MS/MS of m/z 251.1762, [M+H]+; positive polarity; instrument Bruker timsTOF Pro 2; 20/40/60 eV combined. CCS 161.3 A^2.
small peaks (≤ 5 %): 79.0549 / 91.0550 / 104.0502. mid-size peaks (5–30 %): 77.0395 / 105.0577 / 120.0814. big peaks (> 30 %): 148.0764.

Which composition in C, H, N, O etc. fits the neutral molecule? C14H22N2O2. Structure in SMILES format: C(C)(C)C(CO)NC(=O)c1ccc(N(C)C)cc1. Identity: 4-(dimethylamino)-N-[(2S)-1-hydroxy-3-methylbutan-2-yl]benzamide.
